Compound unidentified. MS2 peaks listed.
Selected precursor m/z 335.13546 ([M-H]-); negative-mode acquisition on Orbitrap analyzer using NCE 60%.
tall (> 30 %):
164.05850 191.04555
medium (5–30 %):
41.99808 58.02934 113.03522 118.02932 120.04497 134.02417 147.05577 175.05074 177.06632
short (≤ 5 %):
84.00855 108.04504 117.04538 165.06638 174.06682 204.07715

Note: [M-H]- assumed; M = 335.13546 + 1.0073 = 336.1427 Da.
Against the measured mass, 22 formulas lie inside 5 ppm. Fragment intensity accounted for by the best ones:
C13H22F2N4O2S -1.2 ppm, 95%
C15H20N4O5 -1.9 ppm, 100%
C14H26FN2O2PS -2.8 ppm, 95%
C14H23F2N2O3P +3.9 ppm, 59%
Consensus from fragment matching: C15H20N4O5 (-1.9 ppm error, RDBE 8).
So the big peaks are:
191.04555 C9H7N2O3-, loss of C6H12N2O2
177.06632 C9H9N2O2-, loss of C6H10N2O3
164.05850 C8H8N2O2-, loss of C7H11N2O3
118.02932 C7H4NO-, loss of C8H15N3O4
58.02934 C2H4NO-, loss of C13H15N3O4
The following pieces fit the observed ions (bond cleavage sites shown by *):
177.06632 *Nc1cc(C(=O)NC)ccc1OC
118.02932 *Nc1cc(*)ccc1OC
The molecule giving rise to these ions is O=C(CNC(C)=O)NCC(=O)Nc1cc(C(=O)NC)ccc1OC (C15H20N4O5).
